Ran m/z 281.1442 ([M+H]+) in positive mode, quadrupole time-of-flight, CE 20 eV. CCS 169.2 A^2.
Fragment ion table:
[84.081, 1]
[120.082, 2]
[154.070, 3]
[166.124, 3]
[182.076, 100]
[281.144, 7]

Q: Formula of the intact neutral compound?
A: C13H20N4OS
Q: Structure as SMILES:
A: O=C(NCC1CC1)C1(NCc2csnn2)CCCC1
